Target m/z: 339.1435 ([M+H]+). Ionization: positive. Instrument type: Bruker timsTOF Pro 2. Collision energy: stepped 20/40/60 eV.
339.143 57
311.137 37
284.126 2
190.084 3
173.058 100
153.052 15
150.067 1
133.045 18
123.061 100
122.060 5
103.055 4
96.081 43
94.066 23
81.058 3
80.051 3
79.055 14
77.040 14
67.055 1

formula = C16H17F3N4O
fragments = 173.058 C9H8F3+, 133.045 C9H6F+, 103.055 C8H7+
smiles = Cc1cccc(C(NC(=O)C2CCc3[nH]nnc3C2)C(F)(F)F)c1
